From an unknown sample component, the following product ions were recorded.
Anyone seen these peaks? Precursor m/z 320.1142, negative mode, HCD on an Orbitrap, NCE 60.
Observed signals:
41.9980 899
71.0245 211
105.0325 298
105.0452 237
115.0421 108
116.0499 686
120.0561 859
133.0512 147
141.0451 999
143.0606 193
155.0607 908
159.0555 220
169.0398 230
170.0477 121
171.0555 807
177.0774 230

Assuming [M-H]-, subtracting the adduct gives 320.1142 + 1.0073 = 321.1215 Da for the neutral.
Mass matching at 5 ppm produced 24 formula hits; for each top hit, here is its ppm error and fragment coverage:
C12H16ClN9 -0.8 ppm, 78%
C17H15N5O2 -3.4 ppm, 100%
C9H17ClFN9O -4.3 ppm, 80%
The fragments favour C17H15N5O2 (-3.4 ppm; RDBE 13).
Observed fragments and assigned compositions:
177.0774 C8H9N4O-, loss of C9H5NO
171.0555 C10H7N2O-, loss of C7H7N3O
159.0555 C9H7N2O-, loss of C8H7N3O
155.0607 C10H7N2-, loss of C7H7N3O2
141.0451 C9H5N2-, loss of C8H9N3O2
120.0561 C6H6N3-, loss of C11H8N2O2
116.0499 C8H6N-, loss of C9H8N4O2
105.0325 C5H3N3-, loss of C12H11N2O2
41.9980 CNO-, loss of C16H14N4O; cyanate
The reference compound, Cn1cccc1-c1noc(CNC(=O)c2ccc3[nH]ccc3c2)n1, has the formula C17H15N5O2.
